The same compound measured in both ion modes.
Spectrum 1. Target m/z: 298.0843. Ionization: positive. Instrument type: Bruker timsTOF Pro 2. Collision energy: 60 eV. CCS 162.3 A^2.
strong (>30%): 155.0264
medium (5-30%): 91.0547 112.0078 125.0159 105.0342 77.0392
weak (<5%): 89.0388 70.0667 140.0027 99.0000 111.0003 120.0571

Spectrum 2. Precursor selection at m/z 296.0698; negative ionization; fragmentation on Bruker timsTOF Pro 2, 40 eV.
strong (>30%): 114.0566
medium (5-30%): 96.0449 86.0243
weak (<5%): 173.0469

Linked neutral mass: 297.0770 from 298.0843 as [M+H]+; 297.0771 from 296.0698 as [M-H]-
Formula: C14H16ClNO4
Fragments: from the [M-H]- precursor, 114.0566 C5H8NO2-, 96.0449 C5H6NO-, 86.0243 C3H4NO2-
Smiles: COc1ccc(CC(=O)NC2(C(=O)O)CCC2)c(Cl)c1
Name: 1-[2-(2-chloro-4-methoxyphenyl)acetamido]cyclobutane-1-carboxylic acid
